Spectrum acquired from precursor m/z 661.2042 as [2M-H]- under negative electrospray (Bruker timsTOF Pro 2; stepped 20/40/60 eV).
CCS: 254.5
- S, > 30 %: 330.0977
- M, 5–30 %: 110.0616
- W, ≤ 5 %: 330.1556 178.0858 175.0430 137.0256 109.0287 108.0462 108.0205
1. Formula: C17H17NO6
2. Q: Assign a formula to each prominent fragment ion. 330.0977 C17H16NO6-; 110.0616 C6H8NO-; 109.0287 C6H5O2-
3. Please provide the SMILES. Cc1oc(CNC(=O)C2Oc3ccccc3OC2C)cc1C(=O)O
